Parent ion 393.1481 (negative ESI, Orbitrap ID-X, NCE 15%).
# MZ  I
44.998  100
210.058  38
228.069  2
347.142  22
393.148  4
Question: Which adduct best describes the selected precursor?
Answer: [M+HCOO]-
Question: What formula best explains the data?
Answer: C18H24N2O3S
Question: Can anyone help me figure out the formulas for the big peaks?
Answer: 347.142 C18H23N2O3S-, 210.058 C10H12NO2S-
Question: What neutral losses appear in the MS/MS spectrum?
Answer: CH2O2 (formic acid from the adduct) to 347.142
Question: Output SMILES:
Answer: CCOc1ccccc1NC(=O)NCCC(CCO)c1cccs1
